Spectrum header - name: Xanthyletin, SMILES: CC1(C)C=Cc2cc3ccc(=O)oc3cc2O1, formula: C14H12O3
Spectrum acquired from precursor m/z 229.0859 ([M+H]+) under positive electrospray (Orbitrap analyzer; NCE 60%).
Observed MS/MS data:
91.0538 90 C7H7+
105.0699 89
115.0542 115
128.0620 88 C10H8+
129.0695 153 C10H9+
131.0491 262
141.0695 102
144.0567 154 C10H8O+
145.0644 126 C10H9O+
152.0618 110 C12H8+
153.0697 87 C12H9+
155.0855 212 C12H11+
158.0726 229 C11H10O+
169.0646 146 C12H9O+
171.0441 97 C11H7O2+
185.0600 311 C12H9O2+
186.0670 97 C12H10O2+
199.0391 103 C12H7O3+
213.0551 999 C13H9O3+
214.0628 253 C13H10O3+
